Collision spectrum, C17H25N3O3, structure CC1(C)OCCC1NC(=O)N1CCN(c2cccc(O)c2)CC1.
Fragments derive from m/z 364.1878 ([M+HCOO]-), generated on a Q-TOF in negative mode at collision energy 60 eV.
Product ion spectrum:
MZ,RA %
107.038,11
108.052,8
120.045,100
121.054,5
134.073,7
177.103,47
177.110,7
Collision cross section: 183.6
